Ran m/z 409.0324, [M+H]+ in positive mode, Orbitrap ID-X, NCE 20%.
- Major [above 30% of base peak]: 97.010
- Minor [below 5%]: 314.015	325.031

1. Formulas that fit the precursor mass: C23H11F3S2 (-0.7 ppm), C11H18ClF5O4S2 (-1.0 ppm), C17H11ClF2N4O2S (-2.0 ppm), C18H9FN6OS2 (-3.0 ppm), C12H14ClN4O8P (+3.3 ppm); 149 CHNOPSFCl formulas within 5 ppm
2. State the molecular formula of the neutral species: C17H11ClF2N4O2S
3. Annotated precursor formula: C17H12ClF2N4O2S+
4. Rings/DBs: 13
5. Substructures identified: amide, furan, thiophene, pyrazole, pyrimidine
6. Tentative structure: O=C(NCc1cccs1)c1cc2nc(-c3ccco3)cc(C(F)(F)Cl)n2n1
7. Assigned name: Anguizole
